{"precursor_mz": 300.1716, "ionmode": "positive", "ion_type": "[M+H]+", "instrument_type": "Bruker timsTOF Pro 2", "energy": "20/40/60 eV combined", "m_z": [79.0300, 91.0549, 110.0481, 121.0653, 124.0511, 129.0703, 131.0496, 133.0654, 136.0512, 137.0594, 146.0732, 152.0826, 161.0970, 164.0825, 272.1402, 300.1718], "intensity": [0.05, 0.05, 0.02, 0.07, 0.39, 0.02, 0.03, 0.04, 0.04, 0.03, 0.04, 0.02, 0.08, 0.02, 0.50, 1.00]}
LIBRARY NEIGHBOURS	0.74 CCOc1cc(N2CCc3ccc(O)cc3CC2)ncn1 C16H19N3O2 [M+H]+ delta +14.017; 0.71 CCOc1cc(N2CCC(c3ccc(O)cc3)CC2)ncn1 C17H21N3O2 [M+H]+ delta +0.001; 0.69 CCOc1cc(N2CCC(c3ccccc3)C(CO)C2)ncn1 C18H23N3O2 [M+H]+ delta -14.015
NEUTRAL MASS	299.1634
CANDIDATE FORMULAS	C10H21N9S (+0.9 ppm), C9H23ClFN7O (+2.2 ppm), C17H21N3O2 (+3.2 ppm); 22 CHNOPSFCl formulas within 10 ppm
FORMULA	C17H21N3O2
FRAGMENTS	272.1402 C15H18N3O2+, 161.0970 C11H13O+, 124.0511 C5H6N3O+
NEUTRAL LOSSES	C2H4 (ethylene) to 272.1402
GROUPS	methoxy; benzene ring; pyrrolidine; pyrimidine
SMILES	CCOc1cc(N2CCC(c3ccc(OC)cc3)C2)ncn1
NAME	4-ethoxy-6-[3-(4-methoxyphenyl)pyrrolidin-1-yl]pyrimidine
